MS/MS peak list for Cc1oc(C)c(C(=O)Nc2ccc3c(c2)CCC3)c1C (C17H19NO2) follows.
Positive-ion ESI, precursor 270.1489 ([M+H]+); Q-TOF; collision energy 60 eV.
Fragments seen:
65.0390 [16] 67.0547 [98] 77.0388 [17] 79.0546 [25] 81.0705 [16] 89.0394 [3] 91.0545 [20] 93.0699 [2] 95.0495 [59] 103.0542 [7] 105.0703 [25] 106.0659 [6] 109.0653 [48] 115.0544 [32] 117.0580 [10] 117.0705 [5] 131.0731 [5] 132.0809 [12] 137.0604 [100]
